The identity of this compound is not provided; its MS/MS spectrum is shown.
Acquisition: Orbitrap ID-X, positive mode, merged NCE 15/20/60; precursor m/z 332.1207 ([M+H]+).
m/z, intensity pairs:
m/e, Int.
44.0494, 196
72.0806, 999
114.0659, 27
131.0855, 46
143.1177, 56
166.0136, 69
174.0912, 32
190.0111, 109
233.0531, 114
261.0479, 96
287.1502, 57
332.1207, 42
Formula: C14H16F3N3O3
Groups: amide; pyridine; pyrrolidine; trifluoromethyl
Smiles: CC(NC(=O)c1c[nH]c(=O)c(C(F)(F)F)c1)C(=O)N1CCCC1
